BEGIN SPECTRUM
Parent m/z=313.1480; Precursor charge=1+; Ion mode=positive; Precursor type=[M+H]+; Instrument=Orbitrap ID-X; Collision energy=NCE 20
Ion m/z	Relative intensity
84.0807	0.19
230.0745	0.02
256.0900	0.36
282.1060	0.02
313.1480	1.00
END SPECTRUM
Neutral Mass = 312.1409
Formula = C17H20N4S
Fragments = 256.0900 C14H14N3S+, 84.0807 C5H10N+
Groups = tertiary amine; aniline nitrogen; benzene ring; piperazine; thiophene
Smiles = C1CN(C)CCN1C1=Nc2ccccc2Nc2sc(C)cc21
Name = olanzapine
